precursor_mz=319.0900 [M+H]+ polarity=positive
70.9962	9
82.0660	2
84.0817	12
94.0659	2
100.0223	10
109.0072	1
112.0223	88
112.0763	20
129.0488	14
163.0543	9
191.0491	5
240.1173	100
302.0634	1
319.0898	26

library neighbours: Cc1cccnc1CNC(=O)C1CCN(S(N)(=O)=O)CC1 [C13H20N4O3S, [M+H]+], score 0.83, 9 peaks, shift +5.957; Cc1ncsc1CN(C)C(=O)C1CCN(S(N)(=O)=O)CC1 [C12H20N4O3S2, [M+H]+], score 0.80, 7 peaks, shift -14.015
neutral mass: 318.0820
candidate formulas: C11H18N4O3S2 (+2.2 ppm), C10H20ClFN2O4S (+3.4 ppm), C8H16F2N4O5S (+5.6 ppm); 74 CHNOPSFCl formulas within 10 ppm
formula: C11H18N4O3S2
groups: amide, sulfonamide, piperidine, thiazole
name: N-[(2-methyl-1,3-thiazol-5-yl)methyl]-1-sulfamoylpiperidine-4-carboxamide
smiles: Cc1ncc(CNC(=O)C2CCN(S(N)(=O)=O)CC2)s1
instrument: Bruker timsTOF Pro 2
collision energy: stepped 20/40/60 eV
ccs: 160.8
